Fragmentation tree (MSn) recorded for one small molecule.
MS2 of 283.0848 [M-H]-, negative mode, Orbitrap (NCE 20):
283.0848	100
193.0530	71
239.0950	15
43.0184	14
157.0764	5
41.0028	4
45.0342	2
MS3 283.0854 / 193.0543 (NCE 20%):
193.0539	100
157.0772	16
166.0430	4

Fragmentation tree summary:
C13H16ClN2O3-, minus C3H6O3 gives C10H10ClN2-
What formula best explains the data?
C13H17ClN2O3
Molecular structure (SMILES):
CCOC1CCCN(c2ncc(C(=O)O)cc2Cl)C1
